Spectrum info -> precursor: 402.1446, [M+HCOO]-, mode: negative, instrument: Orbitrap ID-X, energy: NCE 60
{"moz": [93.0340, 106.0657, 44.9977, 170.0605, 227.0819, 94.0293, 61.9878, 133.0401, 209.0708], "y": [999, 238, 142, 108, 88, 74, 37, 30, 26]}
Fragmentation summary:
227.0819 C13H11N2O2-, 170.0605 C11H8NO-, 133.0401 C7H5N2O-, 94.0293 C5H4NO-, 93.0340 C6H5O-
What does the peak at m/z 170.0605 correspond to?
C11H8NO-
From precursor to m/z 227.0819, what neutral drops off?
C10H9NO2
Give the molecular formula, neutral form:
C22H19N3O2
How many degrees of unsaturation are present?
15
What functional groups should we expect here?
amide; benzene ring; pyridine; indole
Connectivity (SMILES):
N(C)(Cc1cc2ccccc2[nH]1)C(=O)c1cnccc1Oc1ccccc1
